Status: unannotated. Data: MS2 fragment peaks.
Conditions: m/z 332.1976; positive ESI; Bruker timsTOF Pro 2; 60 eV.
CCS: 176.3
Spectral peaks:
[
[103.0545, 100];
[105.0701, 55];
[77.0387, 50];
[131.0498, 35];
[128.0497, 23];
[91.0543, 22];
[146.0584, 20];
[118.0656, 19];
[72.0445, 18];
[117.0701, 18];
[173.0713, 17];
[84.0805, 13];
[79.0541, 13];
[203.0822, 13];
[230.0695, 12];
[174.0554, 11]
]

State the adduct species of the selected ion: [M+H]+
Top-ranked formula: C18H25N3O3
What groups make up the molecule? amide; imide; urea; benzene ring
Structure, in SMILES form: CN(C)C(=O)c1cccc(CCN2C(=O)NC(C(C)(C)C)C2=O)c1
Identified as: 3-{2-[(4S)-4-tert-butyl-2,5-dioxoimidazolidin-1-yl]ethyl}-N,N-dimethylbenzamide
